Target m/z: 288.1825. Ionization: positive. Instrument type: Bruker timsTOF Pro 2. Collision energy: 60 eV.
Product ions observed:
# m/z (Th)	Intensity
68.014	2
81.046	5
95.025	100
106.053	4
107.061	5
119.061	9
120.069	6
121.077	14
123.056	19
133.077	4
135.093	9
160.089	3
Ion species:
[M+H]+
Mass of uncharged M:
287.1746
What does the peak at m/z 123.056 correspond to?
C6H7N2O+
To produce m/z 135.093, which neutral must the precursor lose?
C7H11N3O
Formula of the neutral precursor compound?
C15H21N5O
Functional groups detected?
amide; imidazole; pyrazole
Which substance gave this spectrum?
1-ethyl-N-({5H,6H,7H,8H-imidazo[1,2-a]pyridin-7-yl}methyl)-N-methyl-1H-pyrazole-4-carboxamide
What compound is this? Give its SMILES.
CCn1cc(C(=O)N(C)CC2CCn3ccnc3C2)cn1
